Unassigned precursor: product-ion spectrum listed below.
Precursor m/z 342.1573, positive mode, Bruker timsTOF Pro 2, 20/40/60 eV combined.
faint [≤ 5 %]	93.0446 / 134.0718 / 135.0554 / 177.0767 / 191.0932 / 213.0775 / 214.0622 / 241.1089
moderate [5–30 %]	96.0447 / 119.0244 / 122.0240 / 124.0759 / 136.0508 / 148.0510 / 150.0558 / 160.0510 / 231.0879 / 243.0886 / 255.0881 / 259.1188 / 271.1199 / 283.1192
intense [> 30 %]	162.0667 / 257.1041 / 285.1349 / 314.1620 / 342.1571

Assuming [M+H]+, subtracting the adduct gives 342.1573 - 1.0073 = 341.1500 Da for the neutral.
Exam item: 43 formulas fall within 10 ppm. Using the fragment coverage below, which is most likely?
C15H24N3O4P -1.2 ppm, 100%
C17H19N5O3 +3.6 ppm, 100%
C12H20ClN9O +6.1 ppm, 99%
Coverage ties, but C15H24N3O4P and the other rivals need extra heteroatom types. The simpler C17H19N5O3 is right (+3.6 ppm; RDBE 11).
Going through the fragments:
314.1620 C16H20N5O2+, loss of carbon monoxide (CO)
285.1349 C15H17N4O2+, loss of C2H3NO
259.1188 C13H15N4O2+, loss of C4H5NO
257.1041 C13H13N4O2+, loss of C4H7NO
255.0881 C13H11N4O2+, loss of C4H9NO
231.0879 C11H11N4O2+, loss of C6H9NO
162.0667 C8H8N3O+, loss of C9H12N2O2
160.0510 C8H6N3O+, loss of C9H14N2O2
96.0447 C5H6NO+, loss of C12H14N4O2
Observed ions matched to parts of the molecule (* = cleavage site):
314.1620 *CN(CCN*)c1ccc(NC(=O)c2coc(C3CCC3)n2)cn1
259.1188 *N(*)c1ccc(NC(=O)c2coc(C3CCC3)n2)cn1
257.1041 *N(*)c1ccc(NC(=O)c2coc(C3CCC3)n2)cn1
255.0881 *N(*)c1ccc(NC(=O)c2coc(C3CCC3)n2)cn1
Here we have 2-cyclobutyl-N-[6-(3-oxopiperazin-1-yl)pyridin-3-yl]-1,3-oxazole-4-carboxamide, C17H19N5O3, whose SMILES is O=C1CN(c2ccc(NC(=O)c3coc(C4CCC4)n3)cn2)CCN1.
